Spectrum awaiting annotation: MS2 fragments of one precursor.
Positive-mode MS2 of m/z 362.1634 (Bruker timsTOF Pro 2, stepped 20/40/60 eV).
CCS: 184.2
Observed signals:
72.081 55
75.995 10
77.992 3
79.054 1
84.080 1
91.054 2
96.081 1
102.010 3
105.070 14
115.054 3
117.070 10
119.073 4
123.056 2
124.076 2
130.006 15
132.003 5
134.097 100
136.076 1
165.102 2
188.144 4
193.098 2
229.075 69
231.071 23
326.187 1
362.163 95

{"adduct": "[M+H]+", "precursor_ion": "C19H25ClN3O2+", "fragments": "229.075 C10H14ClN2O2+, 134.097 C9H12N+, 130.006 C5H5ClNO+, 119.073 C8H9N+, 117.070 C9H9+, 105.070 C8H9+, 75.995 C2H3ClN+, 72.081 C4H10N+", "formula": "C19H24ClN3O2", "rdbe": "9", "smiles": "Cc1noc(Cl)c1CC(=O)NCC(C)(C)N1CCc2ccccc2C1"}
